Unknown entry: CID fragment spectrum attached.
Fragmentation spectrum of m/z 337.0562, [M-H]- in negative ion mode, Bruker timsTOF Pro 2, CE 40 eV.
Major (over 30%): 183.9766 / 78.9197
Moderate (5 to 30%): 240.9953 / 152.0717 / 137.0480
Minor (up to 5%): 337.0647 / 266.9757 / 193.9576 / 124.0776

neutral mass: 338.0630
precursor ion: C15H18BrN2O2-
fragments: 183.9766 C7H7BrN-, 152.0717 C8H10NO2-, 78.9197 Br-
diagnostic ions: 78.9197 = bromide
formula: C15H19BrN2O2
rdbe: 7
groups: amide; benzene ring; aryl bromide
smiles: C=CC(C)(C)C(=O)NCC(=O)Nc1ccc(Br)cc1C
